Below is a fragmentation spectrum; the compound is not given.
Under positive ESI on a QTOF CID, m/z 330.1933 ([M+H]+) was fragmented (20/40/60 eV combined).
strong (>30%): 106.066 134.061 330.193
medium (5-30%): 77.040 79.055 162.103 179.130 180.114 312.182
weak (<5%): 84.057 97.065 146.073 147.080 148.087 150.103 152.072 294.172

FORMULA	C17H23N5O2
SMILES	Cc1ccc(C(=O)NCC2CC(c3nncn3C)CC2O)c(C)n1
